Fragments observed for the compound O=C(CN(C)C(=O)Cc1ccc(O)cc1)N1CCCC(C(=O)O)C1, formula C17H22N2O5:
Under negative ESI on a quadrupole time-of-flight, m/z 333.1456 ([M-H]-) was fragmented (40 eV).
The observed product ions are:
87.056 <14.2%>[C3H7N2O-] 105.035 <15.3%>[C7H5O-] 119.051 <2.8%>[C8H7O-] 128.072 <100.0%>[C6H10NO2-] 133.030 <18.5%>[C8H5O2-] 155.119 <97.7%>[C8H15N2O-]
176.071 <2.1%>[C10H10NO2-] 199.109 <30.1%>[C9H15N2O3-] 203.059 <2.5%> 204.067 <8.5%>[C11H10NO3-]
Ion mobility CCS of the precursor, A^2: 173.5
